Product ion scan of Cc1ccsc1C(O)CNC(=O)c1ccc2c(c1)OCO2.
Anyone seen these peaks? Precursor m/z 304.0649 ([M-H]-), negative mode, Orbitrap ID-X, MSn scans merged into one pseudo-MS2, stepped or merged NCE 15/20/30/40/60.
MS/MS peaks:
41.9983 141
65.0032 175
84.0090 320
91.0189 495
97.0114 175
121.0295 180
178.0509 149
206.0455 999
